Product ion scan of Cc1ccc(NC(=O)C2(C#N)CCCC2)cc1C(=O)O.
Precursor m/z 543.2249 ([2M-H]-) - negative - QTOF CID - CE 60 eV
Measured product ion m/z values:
strong (>30%): 227.1184 176.0361 132.0452
medium (5-30%): 137.0707 94.0652
CCS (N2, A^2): 236.4
